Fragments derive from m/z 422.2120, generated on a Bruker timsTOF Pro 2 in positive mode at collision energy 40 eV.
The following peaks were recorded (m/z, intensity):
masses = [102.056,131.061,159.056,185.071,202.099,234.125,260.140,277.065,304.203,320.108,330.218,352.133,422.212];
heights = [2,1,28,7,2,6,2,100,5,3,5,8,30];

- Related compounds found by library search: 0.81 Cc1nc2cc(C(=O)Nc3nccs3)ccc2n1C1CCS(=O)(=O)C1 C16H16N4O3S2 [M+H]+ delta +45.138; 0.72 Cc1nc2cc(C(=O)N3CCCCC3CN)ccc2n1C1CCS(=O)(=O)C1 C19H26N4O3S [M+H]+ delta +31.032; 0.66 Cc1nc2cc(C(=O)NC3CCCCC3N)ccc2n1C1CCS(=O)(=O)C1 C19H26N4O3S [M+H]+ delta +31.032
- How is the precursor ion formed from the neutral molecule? [M+H]+
- Candidate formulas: C21H31N3O4S (+2.8 ppm), C13H27N9O7 (+3.3 ppm), C17H33FN5O2PS (-7.0 ppm), C17H33ClN5O3P (+8.9 ppm); 102 CHNOPSFCl formulas within 10 ppm
- Predicted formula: C21H31N3O4S
- Label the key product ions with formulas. 352.133 C16H22N3O4S+, 185.071 C11H9N2O+, 159.056 C9H7N2O+
- Compound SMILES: CCC(CC)N(CCOC)C(=O)c1ccc2c(c1)nc(C)n2C1CCS(=O)(=O)C1
